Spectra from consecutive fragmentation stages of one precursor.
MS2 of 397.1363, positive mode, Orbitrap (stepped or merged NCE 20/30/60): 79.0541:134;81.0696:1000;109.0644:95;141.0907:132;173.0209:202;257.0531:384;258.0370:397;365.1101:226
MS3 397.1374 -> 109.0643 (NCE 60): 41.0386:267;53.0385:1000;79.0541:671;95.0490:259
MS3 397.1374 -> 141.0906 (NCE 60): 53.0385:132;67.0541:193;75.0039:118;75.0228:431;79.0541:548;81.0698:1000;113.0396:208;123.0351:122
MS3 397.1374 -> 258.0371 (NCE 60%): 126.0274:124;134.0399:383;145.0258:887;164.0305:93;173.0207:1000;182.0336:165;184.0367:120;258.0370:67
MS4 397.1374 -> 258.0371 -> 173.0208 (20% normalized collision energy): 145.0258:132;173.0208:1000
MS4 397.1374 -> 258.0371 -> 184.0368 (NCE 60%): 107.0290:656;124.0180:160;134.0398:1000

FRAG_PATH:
C19H20F3N2O4+ -(C12H11F3N2O3)-> C7H9O+
C19H20F3N2O4+ -(C11H7F3N2O2)-> C8H13O2+
Adduct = [M+H]+
Formula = C19H19F3N2O4
Smiles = COC(=O)C1CCC(NC(=O)c2cc(-c3ccccc3C(F)(F)F)on2)CC1
